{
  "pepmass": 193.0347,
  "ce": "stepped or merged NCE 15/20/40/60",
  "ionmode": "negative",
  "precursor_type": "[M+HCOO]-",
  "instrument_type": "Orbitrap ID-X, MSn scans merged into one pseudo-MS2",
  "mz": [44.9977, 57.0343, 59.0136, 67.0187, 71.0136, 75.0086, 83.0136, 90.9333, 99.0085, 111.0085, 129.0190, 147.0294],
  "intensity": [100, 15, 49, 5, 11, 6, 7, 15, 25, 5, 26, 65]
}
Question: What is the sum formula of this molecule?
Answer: C5H8O5
Question: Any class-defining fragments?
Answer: 59.0136 = acetate or sugar cross-ring ion
Question: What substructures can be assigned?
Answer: lactone; alcohol
Question: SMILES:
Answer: O=C1OC(CO)C(O)C1O
Question: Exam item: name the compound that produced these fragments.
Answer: D-Ribono-1,4-lactone
